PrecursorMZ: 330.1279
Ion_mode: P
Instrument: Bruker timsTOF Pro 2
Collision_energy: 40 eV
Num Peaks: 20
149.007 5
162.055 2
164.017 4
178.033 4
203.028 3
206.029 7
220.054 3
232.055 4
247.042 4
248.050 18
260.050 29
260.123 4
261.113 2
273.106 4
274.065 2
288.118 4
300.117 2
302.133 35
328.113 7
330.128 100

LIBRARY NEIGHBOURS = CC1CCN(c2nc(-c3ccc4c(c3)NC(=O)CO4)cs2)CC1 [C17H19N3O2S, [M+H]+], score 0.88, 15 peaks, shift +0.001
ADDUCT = [M+H]+
CANDIDATE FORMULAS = C17H19N3O2S (+2.5 ppm), C15H24NO3PS (-2.5 ppm), C11H19ClF3N5O (-7.3 ppm); 56 CHNOPSFCl formulas within 10 ppm
FORMULA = C17H19N3O2S
FRAGMENTS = 302.133 C16H20N3OS+, 260.050 C12H10N3O2S+, 248.050 C11H10N3O2S+
GROUPS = lactam; benzene ring; piperidine; thiazole
SMILES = CC1CCCN(c2nc(-c3ccc4c(c3)NC(=O)CO4)cs2)C1
NAME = 6-[2-(3-methylpiperidin-1-yl)-1,3-thiazol-4-yl]-3,4-dihydro-2H-1,4-benzoxazin-3-one
